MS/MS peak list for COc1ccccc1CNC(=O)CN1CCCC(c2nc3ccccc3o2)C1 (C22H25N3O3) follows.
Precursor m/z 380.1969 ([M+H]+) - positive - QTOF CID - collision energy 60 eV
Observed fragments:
91.054 [40] <C7H7+>
96.081 [26] <C6H10N+>
121.065 [8] <C8H9O+>
146.061 [100] <C9H8NO+>
170.061 [5] <C11H8NO+>
172.077 [37] <C11H10NO+>
186.092 [8] <C12H12NO+>
215.119 [11] <C13H15N2O+>
